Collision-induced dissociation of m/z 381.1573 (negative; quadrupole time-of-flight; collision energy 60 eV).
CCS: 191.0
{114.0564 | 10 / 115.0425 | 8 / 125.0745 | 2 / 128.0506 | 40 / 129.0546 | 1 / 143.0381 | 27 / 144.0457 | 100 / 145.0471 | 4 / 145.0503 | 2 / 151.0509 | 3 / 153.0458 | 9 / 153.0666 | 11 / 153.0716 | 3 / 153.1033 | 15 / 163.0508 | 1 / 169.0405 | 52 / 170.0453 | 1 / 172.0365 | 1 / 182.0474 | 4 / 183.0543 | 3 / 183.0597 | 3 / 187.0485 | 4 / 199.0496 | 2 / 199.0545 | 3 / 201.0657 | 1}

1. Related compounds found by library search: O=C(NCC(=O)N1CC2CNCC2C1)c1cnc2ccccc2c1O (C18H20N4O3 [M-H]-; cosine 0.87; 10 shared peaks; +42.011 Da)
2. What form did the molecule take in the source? [M-H]-
3. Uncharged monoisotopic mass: 382.1641
4. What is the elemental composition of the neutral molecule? C20H22N4O4
5. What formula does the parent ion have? C20H21N4O4-
6. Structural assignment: O=C(NCC(=O)N1CCCC1C(=O)NC1CC1)c1cnc2ccccc2c1O
